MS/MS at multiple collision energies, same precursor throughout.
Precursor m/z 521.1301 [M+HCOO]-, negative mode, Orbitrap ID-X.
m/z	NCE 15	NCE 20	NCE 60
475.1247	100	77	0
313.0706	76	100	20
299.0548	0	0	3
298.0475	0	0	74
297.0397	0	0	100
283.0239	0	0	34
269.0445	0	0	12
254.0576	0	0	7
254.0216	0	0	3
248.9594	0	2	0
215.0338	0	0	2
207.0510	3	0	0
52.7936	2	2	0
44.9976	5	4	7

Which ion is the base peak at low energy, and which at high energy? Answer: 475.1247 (C23H23O11-) and 297.0397 (C16H9O6-), respectively.
- Top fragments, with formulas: 475.1247 C23H23O11-, 313.0706 C17H13O6-, 298.0475 C16H10O6-, 297.0397 C16H9O6-, 269.0445 C15H9O5-
- Candidate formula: C23H24O11
- NP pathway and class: Shikimates and Phenylpropanoids > Flavonoids
- Name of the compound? linaroside
- Structure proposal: COc1ccc(-c2cc(=O)c3c(O)c(OC)c(OC4OC(CO)C(O)C(O)C4O)cc3o2)cc1
